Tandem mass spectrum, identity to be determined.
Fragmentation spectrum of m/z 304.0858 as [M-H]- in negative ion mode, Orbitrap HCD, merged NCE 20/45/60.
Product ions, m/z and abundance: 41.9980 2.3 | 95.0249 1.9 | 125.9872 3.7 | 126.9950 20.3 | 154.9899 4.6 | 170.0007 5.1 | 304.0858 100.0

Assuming [M-H]-, subtracting the adduct gives 304.0858 + 1.0073 = 305.0931 Da for the neutral.
22 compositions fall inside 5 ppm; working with C15H16ClN3O2 (-0.1 ppm; RDBE 9).
Annotated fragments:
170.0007 C7H5ClNO2-, loss of C8H10N2
154.9899 C7H4ClO2-, loss of C8H11N3
126.9950 C6H4ClO-, loss of C9H11N3O
Give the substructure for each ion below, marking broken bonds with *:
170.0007 *N(*)C(=O)c1ccc(Cl)cc1O
154.9899 *C(=O)c1ccc(Cl)cc1O
126.9950 *c1ccc(Cl)cc1O
Solution: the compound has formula C15H16ClN3O2 and SMILES Cn1ncc2c1CCCN(C(=O)c1ccc(Cl)cc1O)C2.
